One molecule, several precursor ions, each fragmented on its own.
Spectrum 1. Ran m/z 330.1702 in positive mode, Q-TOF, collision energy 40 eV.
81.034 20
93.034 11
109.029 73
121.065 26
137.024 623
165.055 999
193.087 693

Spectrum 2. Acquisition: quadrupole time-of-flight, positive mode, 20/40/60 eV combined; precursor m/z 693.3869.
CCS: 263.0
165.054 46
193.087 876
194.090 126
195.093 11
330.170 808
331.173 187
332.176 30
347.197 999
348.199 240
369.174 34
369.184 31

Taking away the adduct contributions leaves 346.1895 from 330.1702 as [M+H-NH3]+, 346.1898 from 693.3869 as [2M+H]+.
{"formula": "C19H26N2O4", "fragments": "from the [M+H-NH3]+ precursor, 193.087 C11H13O3+; 165.055 C9H9O3+", "smiles": "CCOc1ccc(C(=O)NC2C3CCC(C3)C2C(N)=O)cc1OCC"}
